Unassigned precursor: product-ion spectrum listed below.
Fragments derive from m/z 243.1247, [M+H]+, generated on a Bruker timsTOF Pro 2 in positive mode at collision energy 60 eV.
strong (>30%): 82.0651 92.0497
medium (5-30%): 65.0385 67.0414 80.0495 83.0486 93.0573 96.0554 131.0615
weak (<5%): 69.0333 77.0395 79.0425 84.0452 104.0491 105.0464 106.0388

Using [M+H]+, the arithmetic 243.1247 - 1.0073 gives 242.1174 Da for M.
Of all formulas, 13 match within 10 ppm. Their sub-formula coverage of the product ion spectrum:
C10H15FN4O2 -2.0 ppm, 96%
C13H14N4O +2.7 ppm, 99%
C11H19N2O2P -4.1 ppm, 94%
C12H19ClN2O -4.8 ppm, 92%
C8H14F4N4 +8.1 ppm, 65%
In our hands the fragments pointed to C13H14N4O: +2.7 ppm, RDBE 9.
Candidate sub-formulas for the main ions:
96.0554 C4H6N3+, loss of C9H9NO
93.0573 C6H7N+, loss of C7H8N3O
92.0497 C6H6N+, loss of C7H9N3O
80.0495 C5H6N+, loss of C8H9N3O
67.0414 C4H5N+, loss of C9H10N3O
Explained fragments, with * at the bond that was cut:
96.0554 *Cn1ccc(N*)n1
93.0573 *Cc1ccncc1
92.0497 *Cc1ccncc1
80.0495 *c1ccncc1
Best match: O=C(Nc1ccn(Cc2ccncc2)n1)C1CC1 [C13H14N4O]
